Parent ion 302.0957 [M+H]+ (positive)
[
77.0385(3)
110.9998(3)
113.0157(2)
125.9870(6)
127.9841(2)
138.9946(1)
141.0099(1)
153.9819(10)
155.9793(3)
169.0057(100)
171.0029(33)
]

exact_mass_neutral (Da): 301.0881
Which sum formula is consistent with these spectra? C14H17ClFNO3
Which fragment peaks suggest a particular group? 77.0385 = phenyl
Unsaturation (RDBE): 6
Notes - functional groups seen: amide, alcohol, methoxy, benzene ring, piperidine, aryl chloride
Propose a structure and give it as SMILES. FC1(CO)CCCN(C(=O)c2c(Cl)cccc2OC)C1
Instrument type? Bruker timsTOF Pro 2
CE: 40 eV
CCS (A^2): 160.1
